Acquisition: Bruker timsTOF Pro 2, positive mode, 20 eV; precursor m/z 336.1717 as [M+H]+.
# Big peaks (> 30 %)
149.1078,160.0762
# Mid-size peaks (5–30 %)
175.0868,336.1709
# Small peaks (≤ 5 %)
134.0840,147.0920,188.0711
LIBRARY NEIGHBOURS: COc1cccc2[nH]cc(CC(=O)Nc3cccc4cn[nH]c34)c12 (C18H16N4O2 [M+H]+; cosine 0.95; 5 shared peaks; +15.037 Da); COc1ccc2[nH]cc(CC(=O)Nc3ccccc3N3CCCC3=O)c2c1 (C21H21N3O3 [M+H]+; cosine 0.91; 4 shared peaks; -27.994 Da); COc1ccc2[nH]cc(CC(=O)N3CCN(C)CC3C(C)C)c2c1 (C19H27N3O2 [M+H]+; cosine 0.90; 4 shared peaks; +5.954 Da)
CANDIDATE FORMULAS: C10H22FN9OS (-2.3 ppm), C20H21N3O2 (+3.1 ppm), C16H27ClFNO3 (-5.7 ppm), C17H22F5N (-8.4 ppm); 35 CHNOPSFCl formulas within 10 ppm
FORMULA: C20H21N3O2
GROUPS: amide, methoxy, aniline nitrogen, benzene ring, indole
SMILES: COc1cccc2[nH]cc(CC(=O)N3CCN(C)c4ccccc43)c12
NAME: 2-(4-methoxy-1H-indol-3-yl)-1-(4-methyl-1,2,3,4-tetrahydroquinoxalin-1-yl)ethan-1-one
